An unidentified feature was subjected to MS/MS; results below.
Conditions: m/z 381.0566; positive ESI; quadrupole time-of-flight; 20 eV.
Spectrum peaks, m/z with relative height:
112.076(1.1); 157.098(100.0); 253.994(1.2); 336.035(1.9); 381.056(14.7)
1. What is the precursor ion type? [M+H]+
2. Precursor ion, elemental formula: C15H18BrN4O3+
3. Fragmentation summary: 157.098 C7H13N2O2+
4. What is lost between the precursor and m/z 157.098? C8H5BrN2O
5. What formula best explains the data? C15H17BrN4O3
6. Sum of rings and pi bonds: 9
7. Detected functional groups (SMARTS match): amide, alcohol, tertiary amine, benzene ring, piperidine, aryl bromide
8. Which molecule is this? 1-{[5-(2-bromophenyl)-1,3,4-oxadiazol-2-yl]methyl}-4-hydroxypiperidine-4-carboxamide
9. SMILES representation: c1(CN2CCC(O)(C(N)=O)CC2)nnc(-c2ccccc2Br)o1
